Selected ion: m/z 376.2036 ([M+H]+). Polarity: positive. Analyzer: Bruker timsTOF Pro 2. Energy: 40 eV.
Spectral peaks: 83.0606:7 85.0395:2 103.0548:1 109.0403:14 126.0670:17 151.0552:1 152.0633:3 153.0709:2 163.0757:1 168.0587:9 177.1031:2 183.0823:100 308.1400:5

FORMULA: C20H26FN3O3
SMILES: COc1cc(F)c(C(C)NC(=O)c2cnn(C3CCCC3)c2C)cc1OC
